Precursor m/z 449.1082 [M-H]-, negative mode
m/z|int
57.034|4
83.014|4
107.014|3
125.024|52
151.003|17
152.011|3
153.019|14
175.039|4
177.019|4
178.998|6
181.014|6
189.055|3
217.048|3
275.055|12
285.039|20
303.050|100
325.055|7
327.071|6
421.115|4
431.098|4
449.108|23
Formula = C21H22O11
Precursor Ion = C21H21O11-
Fragments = 303.050 C15H11O7-; 285.039 C15H9O6-; 125.024 C6H5O3-
Neutral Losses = C6H10O4 (an anhydro-deoxyhexose) to 303.050
Class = Flavonoids / Flavonoid glycosides
Np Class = Shikimates and Phenylpropanoids / Flavonoids
Name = Taxifolin 7-O-rhamnoside
Smiles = CC1OC(Oc2cc(O)c3c(c2)OC(c2ccc(O)c(O)c2)C(O)C3=O)C(O)C(O)C1O
Instrument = Orbitrap ID-X
Collision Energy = merged NCE 15/20/30/60
